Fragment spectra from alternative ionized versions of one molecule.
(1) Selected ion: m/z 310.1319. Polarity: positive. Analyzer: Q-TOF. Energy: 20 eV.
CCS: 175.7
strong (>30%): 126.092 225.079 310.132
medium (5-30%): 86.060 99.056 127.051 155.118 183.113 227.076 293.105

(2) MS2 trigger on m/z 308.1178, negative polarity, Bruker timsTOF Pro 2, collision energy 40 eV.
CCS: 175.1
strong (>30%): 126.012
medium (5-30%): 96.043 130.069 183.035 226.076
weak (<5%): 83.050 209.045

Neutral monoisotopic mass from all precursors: 309.1246 from 310.1319 as [M+H]+, 309.1251 from 308.1178 as [M-H]-.
- Assigned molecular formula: C15H20ClN3O2
- Main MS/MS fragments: from the [M-H]- precursor, 226.076 C10H13ClN3O-, 183.035 C8H8ClN2O-, 126.012 C6H5ClN-, 83.050 C5H7O-
- Structure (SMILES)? CC1(C)CC(=O)NCCN1CC(=O)Nc1ccc(Cl)cc1
